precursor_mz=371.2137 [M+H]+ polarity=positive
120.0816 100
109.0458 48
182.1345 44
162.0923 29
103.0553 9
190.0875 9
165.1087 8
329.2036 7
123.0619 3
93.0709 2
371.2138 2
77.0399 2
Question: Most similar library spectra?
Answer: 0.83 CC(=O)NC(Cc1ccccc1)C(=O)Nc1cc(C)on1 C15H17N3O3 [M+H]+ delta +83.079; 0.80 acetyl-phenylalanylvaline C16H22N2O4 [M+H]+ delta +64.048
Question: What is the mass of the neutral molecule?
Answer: 370.2057
Question: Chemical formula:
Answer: C22H27FN2O2
Question: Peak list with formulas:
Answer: 329.2036 C20H26FN2O+; 190.0875 C11H12NO2+; 182.1345 C11H17FN+; 165.1087 C11H14F+; 123.0619 C8H8F+; 109.0458 C7H6F+
Question: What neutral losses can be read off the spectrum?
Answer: C2H2O (ketene) to 329.2036
Question: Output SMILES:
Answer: CC(=O)NC(Cc1ccccc1)C(=O)NC(Cc1ccc(F)cc1)C(C)C
Question: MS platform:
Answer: Bruker timsTOF Pro 2
Question: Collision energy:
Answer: stepped 20/40/60 eV
Question: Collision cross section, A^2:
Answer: 184.5
